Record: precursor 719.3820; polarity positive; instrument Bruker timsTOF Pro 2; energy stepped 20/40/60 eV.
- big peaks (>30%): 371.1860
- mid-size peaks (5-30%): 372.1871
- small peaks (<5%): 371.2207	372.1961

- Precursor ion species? [2M+Na]+
- What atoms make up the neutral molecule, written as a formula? C18H25FN4O2
